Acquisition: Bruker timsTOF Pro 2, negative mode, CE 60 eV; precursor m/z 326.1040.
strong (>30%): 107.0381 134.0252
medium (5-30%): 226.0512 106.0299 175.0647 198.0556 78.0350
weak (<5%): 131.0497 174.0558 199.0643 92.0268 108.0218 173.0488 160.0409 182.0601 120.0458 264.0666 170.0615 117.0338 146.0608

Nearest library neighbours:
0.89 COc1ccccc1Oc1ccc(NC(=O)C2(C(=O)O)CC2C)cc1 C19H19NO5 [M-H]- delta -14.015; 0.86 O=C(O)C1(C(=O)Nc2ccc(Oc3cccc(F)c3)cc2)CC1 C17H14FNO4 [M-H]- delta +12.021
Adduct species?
[M-H]-
What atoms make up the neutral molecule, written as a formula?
C18H17NO5
Main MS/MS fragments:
226.0512 C13H8NO3-; 198.0556 C12H8NO2-; 175.0647 C10H9NO2-; 174.0558 C10H8NO2-; 134.0252 C7H4NO2-; 107.0381 C6H5NO-; 106.0299 C6H4NO-; 78.0350 C5H4N-
Structural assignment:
c1cc(Oc2cccc(OC)c2)ccc1NC(=O)C1(C(=O)O)CC1
Known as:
1-{[4-(3-methoxyphenoxy)phenyl]carbamoyl}cyclopropane-1-carboxylic acid
